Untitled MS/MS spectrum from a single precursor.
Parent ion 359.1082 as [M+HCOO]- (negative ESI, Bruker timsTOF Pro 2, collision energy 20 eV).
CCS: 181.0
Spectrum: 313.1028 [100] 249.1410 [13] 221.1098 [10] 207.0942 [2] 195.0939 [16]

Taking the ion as [M+HCOO]-, the neutral mass is 359.1082 - 44.9982 = 314.1100 Da.
52 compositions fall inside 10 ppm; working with C14H19FN2O3S (-0.1 ppm; RDBE 6).
Diagnostic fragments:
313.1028 C14H18FN2O3S-, loss of formic acid from the adduct (CH2O2)
249.1410 C14H18FN2O-, loss of CH2O4S
221.1098 C12H14FN2O-, loss of C3H6O4S
195.0939 C10H12FN2O-, loss of C5H8O4S
Our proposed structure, Cc1ccc(CNC(=O)CN2CCS(=O)(=O)CC2)cc1F, matches the formula C14H19FN2O3S.
